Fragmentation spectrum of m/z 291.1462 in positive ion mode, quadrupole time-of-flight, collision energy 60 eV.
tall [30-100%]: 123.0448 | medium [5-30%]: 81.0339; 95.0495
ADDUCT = [M+H]+
NEUTRAL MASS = 290.1379
FORMULA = C14H18N4O3
RDBE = 8
SMILES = Cc1cc(C(=O)N2CCCC(c3nnc(N)o3)C2)c(C)o1
